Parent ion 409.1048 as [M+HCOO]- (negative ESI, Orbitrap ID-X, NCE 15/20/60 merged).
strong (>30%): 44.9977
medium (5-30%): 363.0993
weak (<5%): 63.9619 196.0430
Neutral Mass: 364.1068
Candidate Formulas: C21H20N2S2 (-0.5 ppm), C15H19F3N2O3S (-0.7 ppm), C11H18FN6O5P (+1.6 ppm), C8H23Cl2N8O2P (+2.0 ppm), C23H21ClS (+3.7 ppm); 62 CHNOPSFCl formulas within 5 ppm
Formula: C15H19F3N2O3S
Smiles: O=C(CCC(F)(F)F)N1CCN(S(=O)(=O)Cc2ccccc2)CC1
